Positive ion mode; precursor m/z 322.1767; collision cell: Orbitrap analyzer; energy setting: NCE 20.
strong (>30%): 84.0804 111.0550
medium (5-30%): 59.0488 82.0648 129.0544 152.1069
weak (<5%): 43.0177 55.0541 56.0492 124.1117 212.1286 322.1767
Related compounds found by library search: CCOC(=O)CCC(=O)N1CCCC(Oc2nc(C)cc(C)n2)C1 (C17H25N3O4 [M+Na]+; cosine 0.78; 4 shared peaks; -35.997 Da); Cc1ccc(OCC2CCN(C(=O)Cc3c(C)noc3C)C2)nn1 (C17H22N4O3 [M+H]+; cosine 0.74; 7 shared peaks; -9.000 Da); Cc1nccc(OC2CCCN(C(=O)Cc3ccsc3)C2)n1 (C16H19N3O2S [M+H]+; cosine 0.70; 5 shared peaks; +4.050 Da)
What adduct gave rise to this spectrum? [M+H]+
Empirical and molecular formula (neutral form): C16H23N3O4
Notable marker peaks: 84.0804 = tetrahydropyridinium (piperidine type)
Translate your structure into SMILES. CC(=O)OC(C)(C)C(=O)N1CCC(Oc2ccnc(C)n2)CC1
